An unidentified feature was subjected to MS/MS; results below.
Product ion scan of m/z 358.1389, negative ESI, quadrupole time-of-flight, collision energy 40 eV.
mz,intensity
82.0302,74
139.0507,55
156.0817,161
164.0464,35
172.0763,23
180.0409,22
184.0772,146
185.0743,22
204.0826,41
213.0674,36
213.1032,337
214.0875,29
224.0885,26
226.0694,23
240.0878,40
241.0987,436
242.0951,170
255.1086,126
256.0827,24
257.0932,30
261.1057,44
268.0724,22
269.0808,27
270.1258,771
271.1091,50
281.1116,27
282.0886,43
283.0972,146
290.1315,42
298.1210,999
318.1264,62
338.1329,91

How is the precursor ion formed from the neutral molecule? [M-H]-. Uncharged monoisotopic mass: 359.1457. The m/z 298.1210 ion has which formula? C16H16N3O3-. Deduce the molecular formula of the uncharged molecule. C16H20F3N3O3. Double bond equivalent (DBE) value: 7. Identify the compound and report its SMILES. Cn1cc(NC(=O)C2C3CCC(CC3)C2C(F)(F)F)c(=O)n(C)c1=O.
